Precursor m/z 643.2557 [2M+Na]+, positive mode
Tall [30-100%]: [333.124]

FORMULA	C15H19FN2O4
INSTRUMENT	Bruker timsTOF Pro 2
COLLISION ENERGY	stepped 20/40/60 eV
CCS	253.9
